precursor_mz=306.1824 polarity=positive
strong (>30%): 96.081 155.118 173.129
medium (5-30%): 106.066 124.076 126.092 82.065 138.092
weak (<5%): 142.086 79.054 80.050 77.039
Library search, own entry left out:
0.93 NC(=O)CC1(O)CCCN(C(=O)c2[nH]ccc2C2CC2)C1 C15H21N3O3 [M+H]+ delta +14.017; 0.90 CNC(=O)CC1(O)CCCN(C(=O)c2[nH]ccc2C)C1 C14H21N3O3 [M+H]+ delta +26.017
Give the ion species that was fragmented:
[M+H]+
Exact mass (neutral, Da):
305.1739
Elemental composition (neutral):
C16H23N3O3
Fragment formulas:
173.129 C8H17N2O2+, 155.118 C8H15N2O+, 96.081 C6H10N+
Please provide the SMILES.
CNC(=O)CC1(O)CCCN(C(=O)c2[nH]ccc2C2CC2)C1
Compound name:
2-[1-(3-cyclopropyl-1H-pyrrole-2-carbonyl)-3-hydroxypiperidin-3-yl]-N-methylacetamide
Which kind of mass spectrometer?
Bruker timsTOF Pro 2
Collision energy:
40 eV
